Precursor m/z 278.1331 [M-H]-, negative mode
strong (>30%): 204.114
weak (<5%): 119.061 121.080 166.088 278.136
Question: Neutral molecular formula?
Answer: C14H21N3OS
Question: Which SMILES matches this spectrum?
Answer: CC1CN(C(=O)c2[nH]nc3c2CCCC3)CC(C)S1
Question: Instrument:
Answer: Bruker timsTOF Pro 2
Question: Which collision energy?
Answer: 20 eV
Question: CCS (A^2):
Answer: 170.2
